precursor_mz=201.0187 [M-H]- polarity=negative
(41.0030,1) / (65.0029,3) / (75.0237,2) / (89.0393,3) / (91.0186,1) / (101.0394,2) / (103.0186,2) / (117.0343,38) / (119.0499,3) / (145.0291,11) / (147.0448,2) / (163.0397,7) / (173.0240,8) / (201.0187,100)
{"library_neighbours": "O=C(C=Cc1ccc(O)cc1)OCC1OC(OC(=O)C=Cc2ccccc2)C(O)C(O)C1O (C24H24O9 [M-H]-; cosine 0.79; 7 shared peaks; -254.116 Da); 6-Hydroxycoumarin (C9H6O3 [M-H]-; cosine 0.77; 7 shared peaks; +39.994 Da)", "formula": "C11H6O4", "fragments": "173.0240 C10H5O3-", "smiles": "O=c1ccc2c(O)c3ccoc3cc2o1", "name": "Bergaptol", "reported_from": "Hansenia weberbaueriana, Angelica dahurica and 4 more", "instrument": "Orbitrap ID-X", "collision_energy": "merged NCE 20/45/60"}
